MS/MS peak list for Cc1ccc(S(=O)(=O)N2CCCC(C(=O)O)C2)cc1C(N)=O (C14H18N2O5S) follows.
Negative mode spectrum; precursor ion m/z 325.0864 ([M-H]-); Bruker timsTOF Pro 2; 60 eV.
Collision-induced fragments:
+++ (> 30 %): 155.017 170.028. ++ (5–30 %): 63.963 64.971 91.055 106.066 134.060 148.044. + (≤ 5 %): 78.973 79.981 107.050 198.023 238.089.
